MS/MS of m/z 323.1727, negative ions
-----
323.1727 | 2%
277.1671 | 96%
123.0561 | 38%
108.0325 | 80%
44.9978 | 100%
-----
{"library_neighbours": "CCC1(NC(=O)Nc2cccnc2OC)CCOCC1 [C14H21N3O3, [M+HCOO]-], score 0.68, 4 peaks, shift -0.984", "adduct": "[M+HCOO]-", "formula": "C14H22N4O2", "fragments": "277.1671 C14H21N4O2-; 123.0561 C6H7N2O-; 108.0325 C5H4N2O-", "smiles": "COc1ccc(NC(=O)NCC2CCN(C)CC2)cn1", "instrument": "Orbitrap ID-X", "collision_energy": "merged NCE 15/20/60"}
